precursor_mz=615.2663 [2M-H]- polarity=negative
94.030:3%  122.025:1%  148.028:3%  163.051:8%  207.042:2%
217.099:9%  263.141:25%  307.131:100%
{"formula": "C15H20N2O5", "smiles": "CCOC1CC(NC(=O)c2cc[nH]c(=O)c2)(C(=O)O)C1(C)C", "instrument": "Bruker timsTOF Pro 2", "collision_energy": "20/40/60 eV combined", "ccs": "245.8"}
